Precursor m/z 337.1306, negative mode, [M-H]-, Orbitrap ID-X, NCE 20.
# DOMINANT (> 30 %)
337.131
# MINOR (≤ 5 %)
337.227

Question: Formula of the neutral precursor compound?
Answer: C18H18N4O3
